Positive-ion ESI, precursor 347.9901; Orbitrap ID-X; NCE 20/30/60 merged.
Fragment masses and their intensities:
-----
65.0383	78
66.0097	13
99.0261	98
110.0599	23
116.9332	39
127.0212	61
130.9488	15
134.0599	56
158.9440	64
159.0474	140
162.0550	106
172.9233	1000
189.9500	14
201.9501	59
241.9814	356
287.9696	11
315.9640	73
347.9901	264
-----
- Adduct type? [M+H]+
- Best-fit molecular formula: C12H14BrNO4S
- What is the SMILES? COC(=O)CSC1CCN(C(=O)c2ccc(Br)o2)C1
